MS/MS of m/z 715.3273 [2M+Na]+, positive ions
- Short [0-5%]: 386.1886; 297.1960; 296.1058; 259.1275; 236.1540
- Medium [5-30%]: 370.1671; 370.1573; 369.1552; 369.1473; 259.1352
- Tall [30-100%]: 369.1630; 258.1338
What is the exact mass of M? 346.1693. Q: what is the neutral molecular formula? C19H23FN2O3. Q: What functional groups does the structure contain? amide, tertiary amine, benzene ring, pyrrolidine, furan, aryl fluoride. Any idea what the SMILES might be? O=C(c1ccc(COc2ccccc2F)o1)N1CC(C)C(N(C)C)C1. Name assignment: 1-{5-[(2-fluorophenoxy)methyl]furan-2-carbonyl}-N,N,4-trimethylpyrrolidin-3-amine. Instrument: Bruker timsTOF Pro 2. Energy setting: 60 eV. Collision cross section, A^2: 263.6.
